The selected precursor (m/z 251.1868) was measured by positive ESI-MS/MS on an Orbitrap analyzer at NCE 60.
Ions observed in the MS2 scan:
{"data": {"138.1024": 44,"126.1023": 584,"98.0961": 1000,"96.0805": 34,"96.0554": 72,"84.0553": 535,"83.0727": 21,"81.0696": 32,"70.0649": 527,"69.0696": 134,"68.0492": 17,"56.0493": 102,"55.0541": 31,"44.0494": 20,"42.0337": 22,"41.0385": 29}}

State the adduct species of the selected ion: [M+H]+
Which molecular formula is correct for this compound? C13H22N4O
Tentative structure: CC(C)c1cc(NC(=O)C2(C)CCCNC2)n[nH]1
